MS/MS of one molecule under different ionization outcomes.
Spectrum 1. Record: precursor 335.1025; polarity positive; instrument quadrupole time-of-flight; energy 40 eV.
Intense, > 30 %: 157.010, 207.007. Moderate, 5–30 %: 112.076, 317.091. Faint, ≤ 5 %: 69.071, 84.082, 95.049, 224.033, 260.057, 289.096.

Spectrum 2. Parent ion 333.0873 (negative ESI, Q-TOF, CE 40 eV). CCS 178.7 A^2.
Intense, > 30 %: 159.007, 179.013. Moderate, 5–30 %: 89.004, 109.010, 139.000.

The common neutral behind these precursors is 334.0952 from 335.1025 as [M+H]+, 334.0946 from 333.0873 as [M-H]-.
{"formula": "C14H14F4N2O3", "fragments": "from the [M+H]+ precursor, 317.091 C14H13F4N2O2+, 289.096 C13H13F4N2O+, 260.057 C11H8F4N2O+, 207.007 C8H3F4O2+, 112.076 C6H10NO+", "smiles": "C1CCC(=O)NC1CNC(=O)c1c(F)cc(OC(F)F)cc1F", "name": "4-(difluoromethoxy)-2,6-difluoro-N-{[(2R)-6-oxopiperidin-2-yl]methyl}benzamide"}
